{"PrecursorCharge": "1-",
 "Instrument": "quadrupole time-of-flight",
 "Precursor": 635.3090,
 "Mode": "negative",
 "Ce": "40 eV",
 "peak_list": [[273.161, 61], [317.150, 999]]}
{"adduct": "[2M-H]-", "formula": "C17H22N2O4", "precursor_ion": "C34H43N4O8-", "fragments": "317.150 C17H21N2O4-, 273.161 C16H21N2O2-", "smiles": "CC(C)C1C(=O)NCCN1C(=O)CCc1ccc(C(=O)O)cc1", "name": "4-{3-oxo-3-[3-oxo-2-(propan-2-yl)piperazin-1-yl]propyl}benzoic acid"}
